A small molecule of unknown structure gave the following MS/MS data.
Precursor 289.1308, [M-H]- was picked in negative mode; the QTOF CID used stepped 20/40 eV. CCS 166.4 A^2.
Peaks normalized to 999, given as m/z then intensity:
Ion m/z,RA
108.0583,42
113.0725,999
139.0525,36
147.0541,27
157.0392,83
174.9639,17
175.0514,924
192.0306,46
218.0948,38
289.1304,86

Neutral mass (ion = [M-H]-): 289.1308 + 1.0073 = 290.1381 Da.
Formula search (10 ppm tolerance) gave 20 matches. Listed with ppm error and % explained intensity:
C14H18N4O3 +0.6 ppm, 99%
C9H21F3N4OS -2.6 ppm, 92%
C9H19ClN8O +3.6 ppm, 92%
C8H19N8O2P +4.2 ppm, 97%
C10H14N10O +9.9 ppm, 96%
The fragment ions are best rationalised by C14H18N4O3 (delta +0.6 ppm, RDBE 8).
Fragment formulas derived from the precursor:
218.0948 C11H12N3O2-, loss of C3H5NO
175.0514 C9H7N2O2-, loss of C5H10N2O
157.0392 C9H5N2O-, loss of C5H12N2O2
139.0525 C6H7N2O2-, loss of C8H10N2O
113.0725 C5H9N2O-, loss of C9H8N2O2
108.0583 C5H6N3-, loss of C9H11NO3
Possible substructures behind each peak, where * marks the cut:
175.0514 *C(=O)NCc1cccc(C(N)=O)c1
139.0525 *C(=O)N1CCNC(=O)CC1
113.0725 *N1CCNC(=O)CC1
Our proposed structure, O=C(N)c1cccc(CNC(=O)N2CCNC(=O)CC2)c1, matches the formula C14H18N4O3.
